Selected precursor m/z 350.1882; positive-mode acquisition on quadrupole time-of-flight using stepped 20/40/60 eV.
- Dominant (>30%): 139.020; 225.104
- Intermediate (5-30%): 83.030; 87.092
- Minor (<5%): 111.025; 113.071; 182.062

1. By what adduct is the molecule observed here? [M+H]+
2. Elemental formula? C18H24FN3O3
3. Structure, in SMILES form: O=C(NC1CCCCC1)N1CCN(C(=O)c2ccc(O)cc2F)CC1
